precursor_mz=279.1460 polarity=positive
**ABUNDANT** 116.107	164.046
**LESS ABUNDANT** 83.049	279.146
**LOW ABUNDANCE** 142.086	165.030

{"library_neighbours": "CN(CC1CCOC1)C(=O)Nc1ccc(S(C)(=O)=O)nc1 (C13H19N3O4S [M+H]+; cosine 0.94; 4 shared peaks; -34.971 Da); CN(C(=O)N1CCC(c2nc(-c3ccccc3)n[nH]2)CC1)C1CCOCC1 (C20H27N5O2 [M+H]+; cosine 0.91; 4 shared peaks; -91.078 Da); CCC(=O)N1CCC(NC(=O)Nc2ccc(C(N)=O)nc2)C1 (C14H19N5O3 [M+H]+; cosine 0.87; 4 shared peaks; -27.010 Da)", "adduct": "[M+H]+", "candidate_formulas": "C11H23N2O4P (-2.9 ppm), C13H18N4O3 (+3.0 ppm), C12H23ClN2O3 (-3.6 ppm), C11H20F2N4S (+3.8 ppm); 6 CHNOPSFCl formulas within 5 ppm", "formula": "C13H18N4O3", "smiles": "n1c(NC(=O)N(C)CC2CCOC2)cccc1C(N)=O", "instrument": "Orbitrap ID-X", "collision_energy": "NCE 20"}
